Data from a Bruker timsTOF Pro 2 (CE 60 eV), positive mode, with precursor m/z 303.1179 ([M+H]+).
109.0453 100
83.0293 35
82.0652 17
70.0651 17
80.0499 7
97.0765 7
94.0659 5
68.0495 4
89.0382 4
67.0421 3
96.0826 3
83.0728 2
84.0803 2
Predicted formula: C13H19FN2O3S. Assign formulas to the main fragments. 109.0453 C7H6F+; 82.0652 C5H8N+; 70.0651 C4H8N+. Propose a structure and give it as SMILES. C1CC(O)(CN)CCN1S(=O)(=O)c1ccc(F)cc1C.
